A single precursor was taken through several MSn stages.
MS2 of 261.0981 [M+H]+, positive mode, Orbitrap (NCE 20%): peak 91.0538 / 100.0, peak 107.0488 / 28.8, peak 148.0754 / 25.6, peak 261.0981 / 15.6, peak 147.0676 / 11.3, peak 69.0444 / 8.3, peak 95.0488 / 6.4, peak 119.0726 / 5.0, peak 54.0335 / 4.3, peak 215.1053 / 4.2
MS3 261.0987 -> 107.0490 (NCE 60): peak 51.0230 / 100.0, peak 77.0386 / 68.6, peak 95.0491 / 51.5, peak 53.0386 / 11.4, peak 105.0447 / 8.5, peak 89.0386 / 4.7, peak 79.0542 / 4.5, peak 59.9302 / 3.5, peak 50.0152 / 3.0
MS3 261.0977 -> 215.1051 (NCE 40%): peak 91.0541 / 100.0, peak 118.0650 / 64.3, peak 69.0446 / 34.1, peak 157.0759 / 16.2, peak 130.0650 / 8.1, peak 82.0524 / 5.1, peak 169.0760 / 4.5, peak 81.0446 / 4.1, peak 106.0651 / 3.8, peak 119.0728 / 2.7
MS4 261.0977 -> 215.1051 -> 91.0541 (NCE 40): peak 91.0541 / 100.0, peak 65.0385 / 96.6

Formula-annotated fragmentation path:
C12H13N4O3+ -(NO2)-> C12H13N3O+ -(C5H6N3O)-> C7H7+
Q: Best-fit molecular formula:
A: C12H12N4O3
Q: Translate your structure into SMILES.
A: O=C(Cn1ccnc1[N+](=O)[O-])NCc1ccccc1
Q: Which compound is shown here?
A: Benznidazole
